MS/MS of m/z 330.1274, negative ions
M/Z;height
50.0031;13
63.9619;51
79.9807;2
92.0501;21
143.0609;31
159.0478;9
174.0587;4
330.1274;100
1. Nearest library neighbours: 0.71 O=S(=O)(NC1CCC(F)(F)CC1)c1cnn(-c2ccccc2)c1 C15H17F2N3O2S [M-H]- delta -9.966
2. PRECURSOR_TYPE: [M-H]-
3. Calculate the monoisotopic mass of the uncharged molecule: 331.1354
4. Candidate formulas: C15H23FNO4P (-0.6 ppm), C17H21N3O2S (-2.3 ppm), C18H22NO3P (+2.9 ppm), C10H21N9S2 (-4.4 ppm); 28 CHNOPSFCl formulas within 5 ppm
5. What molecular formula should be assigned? C17H21N3O2S
6. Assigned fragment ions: 143.0609 C9H7N2-; 63.9619 O2S-; 50.0031 C3N-
7. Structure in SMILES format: c1cncn1-c1ccccc1CNS(=O)(=O)CC1CC2(CC2)C1
8. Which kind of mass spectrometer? Orbitrap ID-X
9. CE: NCE 20/45/60 merged
